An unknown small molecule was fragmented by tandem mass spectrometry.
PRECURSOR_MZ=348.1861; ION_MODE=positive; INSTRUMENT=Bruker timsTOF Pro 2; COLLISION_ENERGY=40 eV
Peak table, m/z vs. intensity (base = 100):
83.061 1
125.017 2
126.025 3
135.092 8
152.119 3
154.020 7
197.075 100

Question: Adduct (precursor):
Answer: [M+H]+
Question: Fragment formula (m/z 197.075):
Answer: C9H13N2OS+
Question: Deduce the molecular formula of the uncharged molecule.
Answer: C17H25N5OS
Question: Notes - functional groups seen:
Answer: urea, pyrrolidine, pyrazole, thiazole
Question: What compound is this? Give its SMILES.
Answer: Cc1nc(CC(C)C)c(NC(=O)N2CCCC2c2cnn(C)c2)s1
